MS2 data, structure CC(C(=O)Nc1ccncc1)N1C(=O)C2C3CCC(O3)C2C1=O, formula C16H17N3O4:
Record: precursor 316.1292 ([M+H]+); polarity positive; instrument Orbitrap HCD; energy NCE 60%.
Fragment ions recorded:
    m/z: 194.0813; rel: 7; annotation: C10H12NO3+
    m/z: 150.0549; rel: 3; annotation: C8H8NO2+
    m/z: 123.0439; rel: 4; annotation: C7H7O2+
    m/z: 107.0489; rel: 7; annotation: C7H7O+
    m/z: 97.0645; rel: 8; annotation: C6H9O+
    m/z: 96.0441; rel: 7; annotation: C5H6NO+
    m/z: 95.0601; rel: 100; annotation: C5H7N2+
    m/z: 79.0539; rel: 22; annotation: C6H7+
    m/z: 70.0284; rel: 17; annotation: C3H4NO+
    m/z: 67.0540; rel: 4; annotation: C5H7+
    m/z: 44.0493; rel: 3; annotation: C2H6N+
